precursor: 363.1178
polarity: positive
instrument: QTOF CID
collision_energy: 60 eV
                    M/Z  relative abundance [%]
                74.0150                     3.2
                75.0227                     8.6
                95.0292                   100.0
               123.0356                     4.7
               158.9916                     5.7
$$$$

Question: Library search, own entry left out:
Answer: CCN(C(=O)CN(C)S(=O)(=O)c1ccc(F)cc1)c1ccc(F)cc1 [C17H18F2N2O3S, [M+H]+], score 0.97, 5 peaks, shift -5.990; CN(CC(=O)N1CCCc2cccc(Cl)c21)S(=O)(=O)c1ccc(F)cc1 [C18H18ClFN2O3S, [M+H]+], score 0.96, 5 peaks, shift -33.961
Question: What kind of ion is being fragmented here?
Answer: [M+H]+
Question: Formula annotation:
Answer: C18H19FN2O3S
Question: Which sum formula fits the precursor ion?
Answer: C18H20FN2O3S+
Question: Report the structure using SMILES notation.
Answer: CN(C(=O)C1CCCN1S(=O)(=O)c1ccc(F)cc1)c1ccccc1
